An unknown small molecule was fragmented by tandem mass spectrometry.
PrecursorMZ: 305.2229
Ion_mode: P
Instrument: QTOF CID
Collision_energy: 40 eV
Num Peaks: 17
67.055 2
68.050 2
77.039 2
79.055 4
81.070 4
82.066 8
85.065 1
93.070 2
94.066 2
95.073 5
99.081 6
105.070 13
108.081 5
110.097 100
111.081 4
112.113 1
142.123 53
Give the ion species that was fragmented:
[M+H]+
How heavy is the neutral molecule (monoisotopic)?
304.2151
Q: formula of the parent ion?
C18H29N2O2+
Major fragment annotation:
142.123 C8H16NO+, 110.097 C7H12N+, 105.070 C8H9+, 99.081 C6H11O+, 82.066 C5H8N+
Fragment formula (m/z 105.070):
C8H9+
What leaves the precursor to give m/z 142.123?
C10H13NO
Which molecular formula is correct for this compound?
C18H28N2O2
Unsaturation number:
6
Moieties:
amide, methoxy, tertiary amine, benzene ring
Top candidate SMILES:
C(C(=O)N(C)Cc1ccccc1C)N1CCCC(OC)CC1
